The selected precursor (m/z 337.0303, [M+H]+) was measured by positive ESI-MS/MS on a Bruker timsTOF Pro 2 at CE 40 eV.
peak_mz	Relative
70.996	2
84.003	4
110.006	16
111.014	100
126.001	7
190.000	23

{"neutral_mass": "336.0214", "formula": "C12H11F3N2O2S2", "smiles": "CS(=O)(=O)Cc1nc(CNc2c(F)cc(F)cc2F)cs1"}
